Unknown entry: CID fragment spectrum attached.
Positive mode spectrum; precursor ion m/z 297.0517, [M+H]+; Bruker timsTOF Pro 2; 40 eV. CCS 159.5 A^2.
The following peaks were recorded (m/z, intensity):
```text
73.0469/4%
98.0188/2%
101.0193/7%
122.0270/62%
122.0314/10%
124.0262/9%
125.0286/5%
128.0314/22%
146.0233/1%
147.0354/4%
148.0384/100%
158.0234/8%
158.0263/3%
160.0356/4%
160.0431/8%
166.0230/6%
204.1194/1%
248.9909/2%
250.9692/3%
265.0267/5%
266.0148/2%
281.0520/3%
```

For [M+H]+ the neutral molecule weighs 297.0517 - 1.0073 = 296.0444.
formula_candidates=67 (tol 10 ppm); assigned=C10H11F3N2O3S; error=+0.6 ppm; rdbe=5
Taking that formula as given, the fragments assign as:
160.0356 C7H5F3N+, loss of C3H7NO3S
122.0270 C3H8NO2S+, loss of C7H4F3NO
Explained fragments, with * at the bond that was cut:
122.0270 *CNS(=O)(=O)CC
ID: CCS(=O)(=O)NCC(=O)Nc1ccc(F)c(F)c1F  FORMULA: C10H11F3N2O3S
